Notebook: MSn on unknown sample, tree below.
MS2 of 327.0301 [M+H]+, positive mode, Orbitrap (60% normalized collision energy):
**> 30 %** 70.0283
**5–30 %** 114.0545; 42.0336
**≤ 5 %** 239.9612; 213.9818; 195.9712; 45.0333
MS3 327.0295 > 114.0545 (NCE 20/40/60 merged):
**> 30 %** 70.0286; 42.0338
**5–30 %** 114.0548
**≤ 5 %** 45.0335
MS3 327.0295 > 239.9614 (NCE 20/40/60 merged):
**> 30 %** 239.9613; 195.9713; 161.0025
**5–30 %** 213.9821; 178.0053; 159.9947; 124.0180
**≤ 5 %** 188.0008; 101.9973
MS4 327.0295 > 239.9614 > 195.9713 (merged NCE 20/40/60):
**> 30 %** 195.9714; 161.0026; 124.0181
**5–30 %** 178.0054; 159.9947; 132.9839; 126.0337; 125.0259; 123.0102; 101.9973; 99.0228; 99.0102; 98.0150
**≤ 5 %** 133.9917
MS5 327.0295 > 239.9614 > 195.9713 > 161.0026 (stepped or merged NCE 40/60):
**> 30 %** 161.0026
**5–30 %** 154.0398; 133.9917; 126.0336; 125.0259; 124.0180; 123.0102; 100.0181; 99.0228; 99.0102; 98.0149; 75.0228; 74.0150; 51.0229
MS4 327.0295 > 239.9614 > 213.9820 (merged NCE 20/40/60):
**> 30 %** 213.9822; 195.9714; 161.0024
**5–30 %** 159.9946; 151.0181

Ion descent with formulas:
C14H13Cl2N2O3+ -(C9H5Cl2NO)-> C5H8NO2+
C14H13Cl2N2O3+ -(C4H9NO)-> C10H4Cl2NO2+ -(CO2)-> C9H4Cl2N+ -(Cl)-> C9H4ClN+
Formula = C14H12Cl2N2O3
Smiles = O=C(Oc1c(Cl)cc(Cl)c2cccnc12)N1CCOCC1
Name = 5,7-dichloroquinolin-8-yl morpholine-4-carboxylate
